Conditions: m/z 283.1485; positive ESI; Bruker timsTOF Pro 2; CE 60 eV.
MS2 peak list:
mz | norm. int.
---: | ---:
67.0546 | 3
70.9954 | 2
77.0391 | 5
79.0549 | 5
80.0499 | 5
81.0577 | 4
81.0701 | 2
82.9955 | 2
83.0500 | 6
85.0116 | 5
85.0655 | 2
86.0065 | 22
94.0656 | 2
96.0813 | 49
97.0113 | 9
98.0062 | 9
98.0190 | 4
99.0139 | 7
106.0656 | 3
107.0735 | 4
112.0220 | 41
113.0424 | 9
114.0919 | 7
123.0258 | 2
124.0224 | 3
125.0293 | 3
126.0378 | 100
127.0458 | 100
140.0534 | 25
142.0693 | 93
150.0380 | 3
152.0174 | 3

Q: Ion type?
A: [M+H]+
Q: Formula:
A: C14H22N2O2S
Q: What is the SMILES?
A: CN(C(=O)c1scnc1C(C)(C)C)C1CCCC1O
